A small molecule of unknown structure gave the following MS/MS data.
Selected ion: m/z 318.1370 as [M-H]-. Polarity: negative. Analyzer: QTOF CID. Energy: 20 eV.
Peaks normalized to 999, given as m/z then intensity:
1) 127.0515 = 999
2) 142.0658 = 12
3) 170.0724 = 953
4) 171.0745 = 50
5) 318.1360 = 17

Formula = C15H18FN5O2
Smiles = c1cccc(F)c1Cn1nccc1NC(=O)NCCNC(C)=O
